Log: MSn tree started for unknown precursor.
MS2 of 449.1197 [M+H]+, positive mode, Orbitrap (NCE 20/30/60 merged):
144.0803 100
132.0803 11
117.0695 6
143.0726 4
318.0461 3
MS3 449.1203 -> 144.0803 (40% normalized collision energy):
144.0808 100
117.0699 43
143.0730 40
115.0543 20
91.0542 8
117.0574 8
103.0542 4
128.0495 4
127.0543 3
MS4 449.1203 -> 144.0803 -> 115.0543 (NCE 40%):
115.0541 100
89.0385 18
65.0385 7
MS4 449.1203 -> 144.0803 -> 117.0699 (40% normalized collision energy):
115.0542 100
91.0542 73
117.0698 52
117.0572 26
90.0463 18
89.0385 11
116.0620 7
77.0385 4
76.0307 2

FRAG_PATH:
C21H25N2O5S2+ -(C11H15NO5S2)-> C10H10N+ -(CH3N)-> C9H7+
C21H25N2O5S2+ -(C11H15NO5S2)-> C10H10N+ -(CHN)-> C9H9+
Q: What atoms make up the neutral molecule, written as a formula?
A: C21H24N2O5S2
Q: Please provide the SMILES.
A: COc1ccc(S(=O)(=O)C2CS(=O)(=O)CC2NCCc2c[nH]c3ccccc23)cc1
